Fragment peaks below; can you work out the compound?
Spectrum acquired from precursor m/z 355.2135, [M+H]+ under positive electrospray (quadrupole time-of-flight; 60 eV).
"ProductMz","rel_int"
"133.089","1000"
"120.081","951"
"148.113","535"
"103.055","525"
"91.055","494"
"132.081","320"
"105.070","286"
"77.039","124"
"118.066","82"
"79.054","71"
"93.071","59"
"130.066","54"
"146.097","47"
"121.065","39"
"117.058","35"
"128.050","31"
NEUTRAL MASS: 354.2056
PRECURSOR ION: C20H27N4O2+
FRAGMENTS: 148.113 C10H14N+; 133.089 C9H11N+; 120.081 C8H10N+
DIAGNOSTIC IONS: 91.055 = benzyl/tropylium, 77.039 = phenyl
FORMULA: C20H26N4O2
RDBE: 10
GROUPS: amide; tertiary amine; urea; benzene ring
SMILES: CN(C)CC(NC(=O)CNC(=O)NCc1ccccc1)c1ccccc1
